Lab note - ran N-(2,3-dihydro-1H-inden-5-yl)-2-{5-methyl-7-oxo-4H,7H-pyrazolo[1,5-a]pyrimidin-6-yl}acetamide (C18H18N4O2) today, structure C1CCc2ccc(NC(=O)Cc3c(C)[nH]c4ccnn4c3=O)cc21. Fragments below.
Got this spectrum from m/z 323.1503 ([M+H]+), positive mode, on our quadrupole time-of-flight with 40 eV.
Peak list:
(162.0682 100),
(134.0590 13) [C8H8NO+],
(69.0712 5),
(104.0482 5) [C7H6N+],
(205.0605 5),
(163.0638 4),
(108.0569 3) [C5H6N3+],
(130.0867 3),
(106.0664 3) [C7H8N+],
(79.0547 3)
